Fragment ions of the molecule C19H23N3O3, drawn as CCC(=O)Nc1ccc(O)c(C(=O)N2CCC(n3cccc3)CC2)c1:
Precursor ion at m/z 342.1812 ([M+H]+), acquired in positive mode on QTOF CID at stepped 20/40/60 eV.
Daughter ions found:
strong (>30%): 151.124 192.067
medium (5-30%): 80.051 84.082 96.082 108.046 164.072 342.182
weak (<5%): 108.082 136.040 136.077
